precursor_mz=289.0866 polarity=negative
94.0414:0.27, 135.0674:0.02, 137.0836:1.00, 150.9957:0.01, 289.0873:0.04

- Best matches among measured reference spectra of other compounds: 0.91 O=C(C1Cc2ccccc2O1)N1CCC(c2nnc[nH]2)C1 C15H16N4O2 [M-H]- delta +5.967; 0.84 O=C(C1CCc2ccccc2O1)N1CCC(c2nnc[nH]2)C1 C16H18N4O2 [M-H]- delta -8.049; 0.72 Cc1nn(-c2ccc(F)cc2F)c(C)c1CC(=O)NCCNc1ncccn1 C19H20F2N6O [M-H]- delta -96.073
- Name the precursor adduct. [M-H]-
- Possible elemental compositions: C14H15ClN4O (+1.5 ppm), C9H20F2N2O2S2 (+1.6 ppm), C9H15FN6O2S (-7.7 ppm); 50 CHNOPSFCl formulas within 10 ppm
- Provide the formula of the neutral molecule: C14H15ClN4O
- Parent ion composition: C14H14ClN4O-
- Main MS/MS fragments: 137.0836 C6H9N4-, 94.0414 C4H4N3-
- Substructures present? amide; benzene ring; pyrrolidine; aryl chloride
- Predicted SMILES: O=C(Cc1ccc(Cl)cc1)N1CCC(c2nnc[nH]2)C1
- MS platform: Bruker timsTOF Pro 2
- Energy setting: stepped 20/40/60 eV
- Collision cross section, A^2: 170.8
